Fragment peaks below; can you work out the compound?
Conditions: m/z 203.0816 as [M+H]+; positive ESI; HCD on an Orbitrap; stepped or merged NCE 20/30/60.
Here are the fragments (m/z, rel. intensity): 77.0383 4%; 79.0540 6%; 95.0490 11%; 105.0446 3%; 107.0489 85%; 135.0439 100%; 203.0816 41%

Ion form [M+H]+; neutral M computed as 203.0816 - 1.0073 = 202.0743.
Candidate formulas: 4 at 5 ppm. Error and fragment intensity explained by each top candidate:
C11H10N2O2 +0.5 ppm, 100%
C8H14ClF3 +3.5 ppm, 0%
C6H13F3N2S -4.1 ppm, 0%
C6H11ClN6 +4.7 ppm, 5%
C6H11ClN6 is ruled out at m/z 95.0490, a fragment that C11H10N2O2 explains as C6H7O+.
The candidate C11H10N2O2 wins on explained fragment intensity; error +0.5 ppm, RDBE 8.
Which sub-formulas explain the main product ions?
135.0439 C8H7O2+, loss of C3H4N2
107.0489 C7H7O+, loss of C4H4N2O
95.0490 C6H7O+, loss of C5H4N2O
79.0540 C6H7+, loss of C5H4N2O2
77.0383 C6H5+, loss of C5H6N2O2; phenyl
Bond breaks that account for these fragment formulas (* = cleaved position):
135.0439 *Cc1ccc(C(=O)O)cc1
107.0489 *C(=O)c1ccc(*)cc1
79.0540 *c1ccc(*)cc1
77.0383 *c1ccc(*)cc1
In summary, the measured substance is O=C(O)c1ccc(Cn2ccnc2)cc1, of composition C11H10N2O2.
